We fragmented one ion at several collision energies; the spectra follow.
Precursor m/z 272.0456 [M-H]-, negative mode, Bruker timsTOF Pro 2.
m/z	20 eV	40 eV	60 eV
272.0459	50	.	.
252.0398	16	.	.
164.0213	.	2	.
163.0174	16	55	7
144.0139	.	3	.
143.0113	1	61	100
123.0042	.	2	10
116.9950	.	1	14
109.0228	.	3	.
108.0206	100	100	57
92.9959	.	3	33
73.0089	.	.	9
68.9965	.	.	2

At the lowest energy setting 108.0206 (C4H2N3O-) is the base peak; at the highest, 143.0113 (C7H2F3-) is.
Question: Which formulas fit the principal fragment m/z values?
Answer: 252.0398 C11H5F3N3O-, 163.0174 C7H3F4-, 143.0113 C7H2F3-, 123.0042 C7HF2-, 108.0206 C4H2N3O-
Question: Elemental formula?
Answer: C11H7F4N3O
Question: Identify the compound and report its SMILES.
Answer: O=C(Nc1cc[nH]n1)c1cccc(C(F)(F)F)c1F
